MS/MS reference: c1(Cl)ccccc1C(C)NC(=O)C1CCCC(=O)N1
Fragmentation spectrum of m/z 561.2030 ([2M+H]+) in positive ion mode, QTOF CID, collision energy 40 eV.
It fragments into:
98.060 27 C5H8NO+
139.031 43 C8H8Cl+
143.082 100 C6H11N2O2+
281.105 35 C14H18ClN2O2+
